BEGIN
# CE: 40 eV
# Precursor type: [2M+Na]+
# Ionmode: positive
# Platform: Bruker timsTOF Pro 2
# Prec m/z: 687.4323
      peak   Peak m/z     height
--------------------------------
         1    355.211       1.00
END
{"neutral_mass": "332.2212", "formula": "C18H28N4O2", "fragments": "355.211 C18H28N4NaO2+"}
